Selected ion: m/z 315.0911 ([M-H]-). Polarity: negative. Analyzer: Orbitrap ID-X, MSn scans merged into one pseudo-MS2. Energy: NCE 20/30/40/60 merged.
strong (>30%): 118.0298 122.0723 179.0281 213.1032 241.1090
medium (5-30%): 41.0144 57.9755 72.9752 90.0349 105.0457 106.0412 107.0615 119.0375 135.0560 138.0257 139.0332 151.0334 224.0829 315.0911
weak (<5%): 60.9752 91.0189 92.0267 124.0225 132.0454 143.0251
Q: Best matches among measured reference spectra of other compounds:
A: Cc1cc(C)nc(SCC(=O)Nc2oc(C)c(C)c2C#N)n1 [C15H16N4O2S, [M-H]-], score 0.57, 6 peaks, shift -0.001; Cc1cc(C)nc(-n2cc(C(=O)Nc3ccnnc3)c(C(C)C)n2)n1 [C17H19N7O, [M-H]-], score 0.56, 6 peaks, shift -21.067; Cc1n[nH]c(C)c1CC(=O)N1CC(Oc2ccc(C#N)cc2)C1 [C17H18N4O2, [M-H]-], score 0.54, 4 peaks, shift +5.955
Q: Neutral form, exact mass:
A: 316.0994
Q: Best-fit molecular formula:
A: C15H16N4O2S
Q: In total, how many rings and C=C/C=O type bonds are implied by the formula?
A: 10
Q: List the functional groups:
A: amide; phenol; thioether; benzene ring; pyrimidine
Q: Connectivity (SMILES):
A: Cc1cc(C)nc(SCC(=O)NN=Cc2cccc(O)c2)n1
